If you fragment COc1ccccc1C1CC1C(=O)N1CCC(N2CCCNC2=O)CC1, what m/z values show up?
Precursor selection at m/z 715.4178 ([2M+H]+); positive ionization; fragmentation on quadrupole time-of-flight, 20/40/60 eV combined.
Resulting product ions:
**major [over 30%]** 358.214
**moderate [5 to 30%]** 175.076; 184.146
**minor [up to 5%]** 160.053; 210.126
